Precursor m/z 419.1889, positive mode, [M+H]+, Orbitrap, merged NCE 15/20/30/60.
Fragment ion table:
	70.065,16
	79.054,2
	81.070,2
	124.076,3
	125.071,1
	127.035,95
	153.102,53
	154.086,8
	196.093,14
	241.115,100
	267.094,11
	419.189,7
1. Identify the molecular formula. C21H24F2N4O3
2. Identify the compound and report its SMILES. O=C(NCc1noc2c1CCCC2)NC1CCCN(Cc2ccc(F)cc2F)C1=O
